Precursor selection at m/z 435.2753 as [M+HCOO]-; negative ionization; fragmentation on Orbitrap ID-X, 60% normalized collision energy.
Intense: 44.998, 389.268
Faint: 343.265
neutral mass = 390.2770
formula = C24H38O4
neutral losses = CH2O2 (formic acid from the adduct) to 389.268
class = Bile acids, alcohols and derivatives
name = 3a,7k-chenodeoxy-cholic-acid
smiles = CC(CCC(=O)O)C1CCC2C3C(=O)CC4CC(O)CCC4(C)C3CCC12C
